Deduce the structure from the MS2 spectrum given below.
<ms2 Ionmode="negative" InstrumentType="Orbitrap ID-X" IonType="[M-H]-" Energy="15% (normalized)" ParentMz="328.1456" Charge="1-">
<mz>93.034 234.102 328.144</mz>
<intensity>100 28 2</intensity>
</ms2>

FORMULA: C21H19N3O
SMILES: c1ccc(Nc2nc3ccccc3n2CCOc2ccccc2)cc1
